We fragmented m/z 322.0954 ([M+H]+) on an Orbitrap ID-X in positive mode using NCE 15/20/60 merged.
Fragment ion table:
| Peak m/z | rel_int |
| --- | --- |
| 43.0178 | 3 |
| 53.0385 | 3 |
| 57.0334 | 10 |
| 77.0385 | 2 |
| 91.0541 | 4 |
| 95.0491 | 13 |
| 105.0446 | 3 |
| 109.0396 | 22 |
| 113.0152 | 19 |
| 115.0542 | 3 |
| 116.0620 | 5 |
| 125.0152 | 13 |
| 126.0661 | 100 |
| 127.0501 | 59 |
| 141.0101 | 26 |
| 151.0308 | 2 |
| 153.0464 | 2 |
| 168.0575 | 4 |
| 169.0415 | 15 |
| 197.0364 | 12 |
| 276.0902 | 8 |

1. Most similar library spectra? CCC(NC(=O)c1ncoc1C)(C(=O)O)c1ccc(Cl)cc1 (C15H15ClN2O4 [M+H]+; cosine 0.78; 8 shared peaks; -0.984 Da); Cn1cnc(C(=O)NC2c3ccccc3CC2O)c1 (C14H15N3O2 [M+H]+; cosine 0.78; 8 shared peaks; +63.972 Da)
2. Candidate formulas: C15H16ClN3O3 (+0.3 ppm), C13H18ClF2N3S (+1.0 ppm), C10H19ClF3N3OS (-2.6 ppm), C13H15N5O3S (-4.5 ppm); 31 CHNOPSFCl formulas within 5 ppm
3. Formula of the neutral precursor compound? C15H16ClN3O3
4. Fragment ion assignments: 141.0101 C7H6ClO+, 126.0661 C5H8N3O+, 109.0396 C5H5N2O+
5. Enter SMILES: C(C)C(NC(=O)c1cc(C)[nH]n1)(C(=O)O)c1ccc(Cl)cc1
